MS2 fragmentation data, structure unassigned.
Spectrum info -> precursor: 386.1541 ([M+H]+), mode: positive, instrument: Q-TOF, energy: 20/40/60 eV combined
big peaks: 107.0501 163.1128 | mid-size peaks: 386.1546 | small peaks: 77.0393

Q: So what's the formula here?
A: C20H23N3O3S
Q: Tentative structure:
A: CC(C)COc1ccc(CNc2ncnc3ccc(S(C)(=O)=O)cc23)cc1
